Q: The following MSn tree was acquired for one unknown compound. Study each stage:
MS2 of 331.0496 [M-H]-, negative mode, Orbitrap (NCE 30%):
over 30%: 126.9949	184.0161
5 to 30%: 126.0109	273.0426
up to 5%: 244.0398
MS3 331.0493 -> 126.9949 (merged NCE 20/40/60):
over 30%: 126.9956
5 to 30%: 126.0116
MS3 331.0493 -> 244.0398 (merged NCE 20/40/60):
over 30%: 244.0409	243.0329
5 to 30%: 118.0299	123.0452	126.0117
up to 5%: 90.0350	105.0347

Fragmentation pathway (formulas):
C16H12ClN2O4- -(C10H8N2O3)-> C6H4ClO-
{"formula": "C16H13ClN2O4", "smiles": "O=C(COc1cccc(Cl)c1)NN=Cc1ccc2c(c1)OCO2"}
